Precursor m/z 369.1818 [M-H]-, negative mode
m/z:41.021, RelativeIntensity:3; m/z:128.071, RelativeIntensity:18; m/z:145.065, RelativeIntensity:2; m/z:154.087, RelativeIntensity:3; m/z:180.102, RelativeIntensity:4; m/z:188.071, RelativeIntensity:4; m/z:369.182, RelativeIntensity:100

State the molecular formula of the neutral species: C21H26N2O4. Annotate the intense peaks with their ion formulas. 188.071 C11H10NO2-, 180.102 C10H14NO2-, 128.071 C6H10NO2-. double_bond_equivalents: 10. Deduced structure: O=C(NC1CC(N(CC(=O)O)CC2CC2)C1)c1coc2cc(C)c(C)cc12. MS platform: Orbitrap ID-X. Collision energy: 20% (normalized).
